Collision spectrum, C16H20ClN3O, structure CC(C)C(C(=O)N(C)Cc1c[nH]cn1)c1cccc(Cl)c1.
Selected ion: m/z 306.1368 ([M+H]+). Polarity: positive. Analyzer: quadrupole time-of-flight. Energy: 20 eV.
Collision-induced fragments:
(81.045 14%) = C4H5N2+
(112.087 23%) = C5H10N3+
(125.016 4%) = C7H6Cl+
(167.063 9%) = C10H12Cl+
(226.100 100%) = C12H17ClNO+
(306.138 22%) = C16H21ClN3O+
